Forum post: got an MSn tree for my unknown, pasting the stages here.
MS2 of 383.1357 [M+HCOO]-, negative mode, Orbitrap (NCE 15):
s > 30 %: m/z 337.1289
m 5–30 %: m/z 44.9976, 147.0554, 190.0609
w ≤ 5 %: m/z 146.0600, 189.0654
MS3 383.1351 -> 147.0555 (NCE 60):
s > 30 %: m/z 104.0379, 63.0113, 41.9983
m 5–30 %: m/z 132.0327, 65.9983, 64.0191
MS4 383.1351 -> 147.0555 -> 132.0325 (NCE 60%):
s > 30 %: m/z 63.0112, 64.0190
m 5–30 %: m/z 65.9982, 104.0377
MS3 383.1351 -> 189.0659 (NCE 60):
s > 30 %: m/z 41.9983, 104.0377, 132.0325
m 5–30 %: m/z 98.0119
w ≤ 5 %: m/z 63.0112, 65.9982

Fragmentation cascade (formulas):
C19H19N4O5- -(C11H12N2O4)-> C8H7N2O- -(CH3)-> C7H4N2O-
C19H19N4O5- -(C9H10N2O3)-> C10H9N2O2-
Neutral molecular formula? C18H18N4O3
Structure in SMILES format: COc1ccn2ncc(C(=O)NC(Cc3ccccc3)C(N)=O)c2c1
